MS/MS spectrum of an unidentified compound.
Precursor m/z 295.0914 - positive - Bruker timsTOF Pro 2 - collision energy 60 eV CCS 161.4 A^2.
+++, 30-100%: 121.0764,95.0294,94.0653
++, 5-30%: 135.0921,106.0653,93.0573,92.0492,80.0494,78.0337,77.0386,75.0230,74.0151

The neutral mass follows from [M+H]+ as 295.0914 - 1.0073 = 294.0841 Da.
Mass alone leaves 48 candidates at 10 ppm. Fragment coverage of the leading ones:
C12H9F3N6 +0.2 ppm, 100%
C14H15FN2O2S +1.0 ppm, 100%
C7H15FN8S2 -1.3 ppm, 100%
C9H10F4N6O -3.7 ppm, 100%
Explained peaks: C14H15FN2O2S ties C12H9F3N6. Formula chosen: C14H15FN2O2S (+1.0 ppm, RDBE 8).
Fragment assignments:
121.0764 C7H9N2+, loss of C7H7FO2S
106.0653 C7H8N+, loss of C7H8FNO2S
95.0294 C6H4F+, loss of C8H12N2O2S
94.0653 C6H8N+, loss of C8H8FNO2S
75.0230 C6H3+, loss of C8H13FN2O2S
Final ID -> CC1c2cccn2CCN1S(=O)(=O)c1ccc(F)cc1 | C14H15FN2O2S
Isomers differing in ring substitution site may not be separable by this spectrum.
